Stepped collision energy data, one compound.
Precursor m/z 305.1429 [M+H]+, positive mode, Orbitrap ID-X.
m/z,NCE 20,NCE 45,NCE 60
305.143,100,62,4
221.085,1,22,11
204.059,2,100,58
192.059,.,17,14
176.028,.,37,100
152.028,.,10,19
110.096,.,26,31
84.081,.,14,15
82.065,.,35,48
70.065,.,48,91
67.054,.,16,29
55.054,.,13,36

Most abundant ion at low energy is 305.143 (C15H21N4OS+); at high energy it is 176.028 (C8H6N3S+).
fragments	221.085 C10H13N4S+; 204.059 C10H10N3S+; 192.059 C9H10N3S+; 176.028 C8H6N3S+; 152.028 C6H6N3S+; 110.096 C7H12N+; 84.081 C5H10N+; 82.065 C5H8N+
formula	C15H20N4OS
smiles	c1nc(NC2CCN(C3CCOCC3)C2)c2sccc2n1
